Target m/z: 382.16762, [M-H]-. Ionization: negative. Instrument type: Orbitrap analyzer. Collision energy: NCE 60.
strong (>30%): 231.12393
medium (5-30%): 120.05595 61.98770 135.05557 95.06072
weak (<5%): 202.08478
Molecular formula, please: C20H22FN5O2. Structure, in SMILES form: CCCc1cc(=O)n(CC(=O)Nc2cccc(F)c2)c(-n2nc(C)cc2C)n1.
